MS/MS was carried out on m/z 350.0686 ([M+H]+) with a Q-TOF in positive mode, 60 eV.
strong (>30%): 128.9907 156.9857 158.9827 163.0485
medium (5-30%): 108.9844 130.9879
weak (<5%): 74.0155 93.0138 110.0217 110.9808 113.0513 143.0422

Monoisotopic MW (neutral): 349.0605
Molecular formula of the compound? C14H12ClF4N3O
RDBE: 8
Predicted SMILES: c1(Cl)ccc(C(=O)N(C)Cc2nccn2CC(F)(F)F)c(F)c1
